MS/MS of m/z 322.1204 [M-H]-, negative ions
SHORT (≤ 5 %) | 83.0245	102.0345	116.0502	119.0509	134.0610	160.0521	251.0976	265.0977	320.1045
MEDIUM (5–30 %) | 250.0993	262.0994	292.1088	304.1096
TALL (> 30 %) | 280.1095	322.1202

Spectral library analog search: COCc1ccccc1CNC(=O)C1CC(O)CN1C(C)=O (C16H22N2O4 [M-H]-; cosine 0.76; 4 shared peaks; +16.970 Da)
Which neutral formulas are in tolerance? C9H19FN7O3P (+1.8 ppm), C18H17N3O3 (+2.1 ppm), C15H21ClF3NO (+4.0 ppm), C10H21N5O5S (+4.1 ppm), C18H17F4N (-6.3 ppm); 43 CHNOPSFCl formulas within 10 ppm
What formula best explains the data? C18H17N3O3
Peak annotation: 304.1096 C18H14N3O2-; 280.1095 C16H14N3O2-; 262.0994 C16H12N3O-
What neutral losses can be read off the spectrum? H2O (water) to 304.1096
Enter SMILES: Cc1nc(-c2cccc(C(=O)NCc3ccccc3CO)c2)no1
Which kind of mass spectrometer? Bruker timsTOF Pro 2
Energy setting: 20 eV
CCS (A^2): 184.4
